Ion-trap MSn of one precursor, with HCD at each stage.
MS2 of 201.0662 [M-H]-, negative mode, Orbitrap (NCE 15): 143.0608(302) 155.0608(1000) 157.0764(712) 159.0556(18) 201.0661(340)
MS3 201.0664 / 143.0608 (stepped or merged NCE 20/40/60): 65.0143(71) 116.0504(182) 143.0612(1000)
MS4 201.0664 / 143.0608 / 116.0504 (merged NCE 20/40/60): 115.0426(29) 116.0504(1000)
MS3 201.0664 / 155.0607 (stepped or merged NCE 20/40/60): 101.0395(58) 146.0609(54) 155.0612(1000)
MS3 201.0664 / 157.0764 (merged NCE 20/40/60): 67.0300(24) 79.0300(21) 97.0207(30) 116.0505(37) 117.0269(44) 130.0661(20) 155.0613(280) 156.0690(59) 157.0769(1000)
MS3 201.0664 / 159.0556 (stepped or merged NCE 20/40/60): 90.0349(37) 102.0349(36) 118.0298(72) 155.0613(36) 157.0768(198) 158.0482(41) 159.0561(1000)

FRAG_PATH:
C11H9N2O2-, minus C2H2O2 gives C9H7N2-, minus CHN gives C8H6N-
C11H9N2O2-, minus CH2O2 gives C10H7N2-
C11H9N2O2-, minus CO2 gives C10H9N2-
C11H9N2O2-, minus C2H2O gives C9H7N2O-
FORMULA: C11H10N2O2
SMILES: O=C(O)Cn1cncc1-c1ccccc1
